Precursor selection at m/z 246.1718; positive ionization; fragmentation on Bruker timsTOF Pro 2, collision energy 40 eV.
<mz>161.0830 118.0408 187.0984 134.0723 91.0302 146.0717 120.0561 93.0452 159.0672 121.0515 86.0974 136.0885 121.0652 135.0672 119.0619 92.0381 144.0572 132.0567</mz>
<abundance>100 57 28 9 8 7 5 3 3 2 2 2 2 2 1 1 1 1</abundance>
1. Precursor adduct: [M+H]+
2. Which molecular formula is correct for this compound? C13H19N5
3. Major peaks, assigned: 187.0984 C10H11N4+, 161.0830 C8H9N4+, 134.0723 C7H8N3+, 118.0408 C6H4N3+, 91.0302 C5H3N2+
4. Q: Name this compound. 2-methyl-6-[4-(propan-2-yl)piperazin-1-yl]pyrimidine-4-carbonitrile
5. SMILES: Cc1nc(C#N)cc(N2CCN(C(C)C)CC2)n1
